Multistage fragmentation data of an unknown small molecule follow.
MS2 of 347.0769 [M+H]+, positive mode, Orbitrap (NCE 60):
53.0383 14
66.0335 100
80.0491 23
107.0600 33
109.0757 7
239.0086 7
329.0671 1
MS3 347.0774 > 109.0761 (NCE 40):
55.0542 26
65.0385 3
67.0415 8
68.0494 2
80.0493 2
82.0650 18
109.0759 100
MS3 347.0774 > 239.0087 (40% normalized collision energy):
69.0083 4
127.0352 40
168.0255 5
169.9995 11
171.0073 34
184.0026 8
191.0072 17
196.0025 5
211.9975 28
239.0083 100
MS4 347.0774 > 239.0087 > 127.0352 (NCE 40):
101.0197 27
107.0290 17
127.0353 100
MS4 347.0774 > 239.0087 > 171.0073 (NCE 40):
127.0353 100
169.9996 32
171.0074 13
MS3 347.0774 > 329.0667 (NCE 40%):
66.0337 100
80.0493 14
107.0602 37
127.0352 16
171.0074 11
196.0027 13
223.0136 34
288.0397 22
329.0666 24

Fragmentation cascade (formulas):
C16H13F2N4OS+ -(C10H4F2N2OS)-> C6H9N2+
C16H13F2N4OS+ -(C6H8N2)-> C10H5F2N2OS+
C16H13F2N4OS+ -(H2O)-> C16H11F2N4S+
Formula	C16H12F2N4OS
Smiles	Cc1ncnc(C(=O)Nc2nc(-c3ccc(F)cc3F)cs2)c1C
Name	N-[4-(2,4-Difluorophenyl)-1,3-thiazol-2-yl]-5,6-dimethylpyrimidine-4-carboxamide
